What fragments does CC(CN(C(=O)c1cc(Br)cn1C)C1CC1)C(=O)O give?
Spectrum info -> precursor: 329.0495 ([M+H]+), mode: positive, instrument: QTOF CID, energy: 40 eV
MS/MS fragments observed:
```
130.951, 52
157.961, 183 C5H5BrN+
185.955, 1000 C6H5BrNO+
```
